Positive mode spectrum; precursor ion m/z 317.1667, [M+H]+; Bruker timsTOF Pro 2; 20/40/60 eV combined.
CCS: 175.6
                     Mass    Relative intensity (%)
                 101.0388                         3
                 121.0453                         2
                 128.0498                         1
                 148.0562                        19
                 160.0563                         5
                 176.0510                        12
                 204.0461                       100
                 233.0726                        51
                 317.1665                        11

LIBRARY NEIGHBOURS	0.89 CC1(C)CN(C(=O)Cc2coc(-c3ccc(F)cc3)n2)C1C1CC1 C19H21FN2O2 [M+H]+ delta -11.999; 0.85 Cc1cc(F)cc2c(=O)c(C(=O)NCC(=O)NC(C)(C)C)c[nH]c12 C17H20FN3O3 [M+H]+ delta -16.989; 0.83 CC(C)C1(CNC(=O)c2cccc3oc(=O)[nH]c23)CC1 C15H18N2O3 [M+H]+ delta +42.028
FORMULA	C18H21FN2O2
FRAGMENTS	233.0726 C12H10FN2O2+, 204.0461 C11H7FNO2+, 148.0562 C9H7FN+
SMILES	Cc1cc(F)cc2c(=O)c(C(=O)N3CC(C)(C)C3(C)C)c[nH]c12
